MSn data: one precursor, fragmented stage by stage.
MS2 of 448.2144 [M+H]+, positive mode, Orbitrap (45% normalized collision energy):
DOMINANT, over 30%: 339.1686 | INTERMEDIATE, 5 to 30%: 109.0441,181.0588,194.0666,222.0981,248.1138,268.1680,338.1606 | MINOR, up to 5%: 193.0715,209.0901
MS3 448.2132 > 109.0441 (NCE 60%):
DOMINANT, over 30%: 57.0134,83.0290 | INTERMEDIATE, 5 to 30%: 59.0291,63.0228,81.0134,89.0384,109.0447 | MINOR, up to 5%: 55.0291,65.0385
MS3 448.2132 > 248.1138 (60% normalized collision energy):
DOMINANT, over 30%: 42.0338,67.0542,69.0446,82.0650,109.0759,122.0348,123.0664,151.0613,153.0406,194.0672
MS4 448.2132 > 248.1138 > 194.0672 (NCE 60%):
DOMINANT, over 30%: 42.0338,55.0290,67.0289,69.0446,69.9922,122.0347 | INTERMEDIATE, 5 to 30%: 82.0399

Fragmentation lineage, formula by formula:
C25H27FN5O2+ -(C18H21N5O2)-> C7H6F+
C25H27FN5O2+ -(C14H13F)-> C11H14N5O2+ -(C4H6)-> C7H8N5O2+
- Formula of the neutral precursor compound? C25H26FN5O2
- Report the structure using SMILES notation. Cn1c(=O)[nH]c(=O)c2c1nc(N1CCC(Cc3ccccc3)CC1)n2Cc1ccccc1F
